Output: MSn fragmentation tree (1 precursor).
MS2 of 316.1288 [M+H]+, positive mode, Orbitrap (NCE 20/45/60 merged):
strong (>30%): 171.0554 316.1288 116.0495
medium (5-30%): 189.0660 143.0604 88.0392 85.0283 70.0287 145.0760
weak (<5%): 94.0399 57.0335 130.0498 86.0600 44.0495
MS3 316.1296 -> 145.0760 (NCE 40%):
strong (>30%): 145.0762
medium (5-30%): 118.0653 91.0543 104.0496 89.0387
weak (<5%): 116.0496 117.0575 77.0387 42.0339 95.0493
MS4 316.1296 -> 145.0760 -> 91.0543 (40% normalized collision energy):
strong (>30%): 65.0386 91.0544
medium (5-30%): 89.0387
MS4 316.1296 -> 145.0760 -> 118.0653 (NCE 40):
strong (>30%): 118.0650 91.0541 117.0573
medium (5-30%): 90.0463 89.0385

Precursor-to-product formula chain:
C16H18N3O4+ -(C7H9NO4)-> C9H9N2+ -(C2H2N2)-> C7H7+
C16H18N3O4+ -(C7H9NO4)-> C9H9N2+ -(CHN)-> C8H8N+
Composition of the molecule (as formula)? C16H17N3O4
Best-matching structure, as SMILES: O=C(O)CC1CN(C(=O)c2cncn2-c2ccccc2)CCO1
